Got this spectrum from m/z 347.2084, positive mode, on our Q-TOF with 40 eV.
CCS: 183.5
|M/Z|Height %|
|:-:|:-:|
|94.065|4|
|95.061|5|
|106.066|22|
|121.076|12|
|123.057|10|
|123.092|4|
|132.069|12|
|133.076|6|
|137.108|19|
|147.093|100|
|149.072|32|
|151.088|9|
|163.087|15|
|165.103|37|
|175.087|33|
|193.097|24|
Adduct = [M+H]+
Neutral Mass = 346.2005
Formula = C18H26N4O3
Precursor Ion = C18H27N4O3+
Fragments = 193.097 C10H13N2O2+, 175.087 C10H11N2O+, 165.103 C9H13N2O+, 149.072 C8H9N2O+, 147.093 C9H11N2+
Smiles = CN1CC2C(CCCN2C(=O)c2cn(C)nc2C2CCOCC2)C1=O
Name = (4aR,7aS)-6-methyl-1-[1-methyl-3-(oxan-4-yl)-1H-pyrazole-4-carbonyl]-octahydro-1H-pyrrolo[3,4-b]pyridin-5-one
